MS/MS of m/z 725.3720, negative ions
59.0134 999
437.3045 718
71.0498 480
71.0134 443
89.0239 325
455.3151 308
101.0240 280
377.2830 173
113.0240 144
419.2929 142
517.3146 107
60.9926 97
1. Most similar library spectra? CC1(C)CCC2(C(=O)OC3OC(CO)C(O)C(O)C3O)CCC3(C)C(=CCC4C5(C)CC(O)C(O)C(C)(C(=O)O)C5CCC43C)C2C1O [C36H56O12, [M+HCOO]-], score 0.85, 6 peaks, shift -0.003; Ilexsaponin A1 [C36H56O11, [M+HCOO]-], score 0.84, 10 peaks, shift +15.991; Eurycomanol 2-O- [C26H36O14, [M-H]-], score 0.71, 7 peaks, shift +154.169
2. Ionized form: [M+HCOO]-
3. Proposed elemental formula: C36H56O12
4. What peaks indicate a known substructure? 113.0240 = hexuronic-acid or hexose ring fragment; 59.0134 = acetate or sugar cross-ring ion
5. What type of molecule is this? Prenol lipids / Terpene glycosides
6. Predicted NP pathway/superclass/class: Terpenoids > Triterpenoids > Ursane and Taraxastane triterpenoids
7. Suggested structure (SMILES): C(O)C1OC(OC(=O)C23CCC(C)C(C)(O)C2C2=CCC4C5(C)CC(O)C(O)C(C)(C(=O)O)C5CCC4(C)C2(C)CC3)C(O)C(O)C1O
8. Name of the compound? Suavissimoside R1
9. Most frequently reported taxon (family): Rosaceae
10. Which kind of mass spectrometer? Orbitrap ID-X
11. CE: 60% (normalized)
